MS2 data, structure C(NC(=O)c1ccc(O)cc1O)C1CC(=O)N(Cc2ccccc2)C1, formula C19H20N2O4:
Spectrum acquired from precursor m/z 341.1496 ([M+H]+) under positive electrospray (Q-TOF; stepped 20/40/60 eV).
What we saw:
81.034|8.9 C5H5O+
91.055|48.8 C7H7+
109.029|3.0 C6H5O2+
137.024|100.0 C7H5O3+
205.134|43.3 C12H17N2O+
227.072|2.3
341.150|7.5 C19H21N2O4+
Ion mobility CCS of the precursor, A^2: 177.3
